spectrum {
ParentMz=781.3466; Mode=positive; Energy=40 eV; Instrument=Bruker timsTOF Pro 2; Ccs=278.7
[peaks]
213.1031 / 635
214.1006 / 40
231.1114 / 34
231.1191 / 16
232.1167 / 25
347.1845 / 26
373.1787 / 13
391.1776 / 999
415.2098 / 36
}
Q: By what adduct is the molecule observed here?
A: [2M+H]+
Q: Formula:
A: C22H22N4O3
Q: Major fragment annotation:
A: 391.1776 C22H23N4O3+, 213.1031 C13H13N2O+
Q: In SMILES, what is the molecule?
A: n1c(C(=O)Nc2ccc3c(c2)NC(=O)C(C)O3)cc(C(C)C)n1-c1ccccc1
Q: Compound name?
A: N-(2-methyl-3-oxo-3,4-dihydro-2H-1,4-benzoxazin-6-yl)-1-phenyl-5-(propan-2-yl)-1H-pyrazole-3-carboxamide
